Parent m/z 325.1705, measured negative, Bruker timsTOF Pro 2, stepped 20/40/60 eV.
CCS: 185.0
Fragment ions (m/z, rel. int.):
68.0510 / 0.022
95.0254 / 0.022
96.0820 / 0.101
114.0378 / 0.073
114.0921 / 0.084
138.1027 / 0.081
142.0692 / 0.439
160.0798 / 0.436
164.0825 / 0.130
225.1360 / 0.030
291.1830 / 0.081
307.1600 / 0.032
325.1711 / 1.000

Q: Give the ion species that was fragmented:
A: [M-H]-
Q: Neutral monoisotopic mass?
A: 326.1776
Q: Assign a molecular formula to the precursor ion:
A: C15H25N4O2S-
Q: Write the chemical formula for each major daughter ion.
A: 164.0825 C8H10N3O-; 160.0798 C7H14NOS-; 142.0692 C7H12NS-; 114.0921 C6H12NO-; 96.0820 C6H10N-
Q: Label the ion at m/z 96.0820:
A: C6H10N-
Q: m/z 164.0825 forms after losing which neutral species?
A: C7H15NOS
Q: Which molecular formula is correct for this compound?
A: C15H26N4O2S
Q: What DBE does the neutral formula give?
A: 5
Q: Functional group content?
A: alcohol, urea, thioether, pyrazole
Q: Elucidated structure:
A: CC(C)c1nn(C)cc1NC(=O)N(CCO)C1CCSCC1
Q: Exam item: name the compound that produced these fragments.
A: 1-(2-hydroxyethyl)-3-[1-methyl-3-(propan-2-yl)-1H-pyrazol-4-yl]-1-(thian-4-yl)urea
